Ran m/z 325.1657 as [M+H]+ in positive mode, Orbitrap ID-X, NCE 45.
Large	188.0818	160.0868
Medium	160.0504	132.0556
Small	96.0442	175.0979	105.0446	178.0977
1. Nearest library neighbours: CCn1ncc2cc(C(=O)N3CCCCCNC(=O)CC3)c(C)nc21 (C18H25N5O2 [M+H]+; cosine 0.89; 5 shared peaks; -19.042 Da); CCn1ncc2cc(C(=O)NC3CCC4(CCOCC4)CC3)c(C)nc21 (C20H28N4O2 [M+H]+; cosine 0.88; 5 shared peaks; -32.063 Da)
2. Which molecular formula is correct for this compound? C18H20N4O2
3. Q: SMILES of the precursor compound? n1cc2cc(C(=O)Nc3cccc(OCC)c3)c(C)nc2n1CC
